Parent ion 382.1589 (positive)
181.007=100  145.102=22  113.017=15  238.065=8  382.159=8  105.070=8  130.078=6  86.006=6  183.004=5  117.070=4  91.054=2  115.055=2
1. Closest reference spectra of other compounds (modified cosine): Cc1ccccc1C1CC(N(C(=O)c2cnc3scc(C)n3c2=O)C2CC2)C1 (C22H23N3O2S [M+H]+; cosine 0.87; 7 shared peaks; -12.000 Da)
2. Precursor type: [M+H]+
3. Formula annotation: C21H23N3O2S
4. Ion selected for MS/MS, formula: C21H24N3O2S+
5. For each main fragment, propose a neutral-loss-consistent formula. 181.007 C7H5N2O2S+; 145.102 C11H13+; 130.078 C10H10+; 117.070 C9H9+; 113.017 C4H5N2S+; 105.070 C8H9+
6. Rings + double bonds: 12
7. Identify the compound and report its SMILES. Cc1ccccc1C1CC(N(C(=O)c2cnc3n(c2=O)CCS3)C2CC2)C1
8. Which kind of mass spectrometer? Bruker timsTOF Pro 2
9. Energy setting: 20/40/60 eV combined
10. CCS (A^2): 196.7
